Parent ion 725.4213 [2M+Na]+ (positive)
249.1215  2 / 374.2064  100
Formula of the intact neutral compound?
C18H29N3O4
IHD?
6
SMILES:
O=C(O)C(CNC(=O)C1CCCN(C(=O)N2CCCC2)C1)CC1CC1
Which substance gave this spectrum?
2-(cyclopropylmethyl)-3-{[1-(pyrrolidine-1-carbonyl)piperidin-3-yl]formamido}propanoic acid
Instrument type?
Bruker timsTOF Pro 2
Energy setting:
stepped 20/40/60 eV
CCS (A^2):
264.4
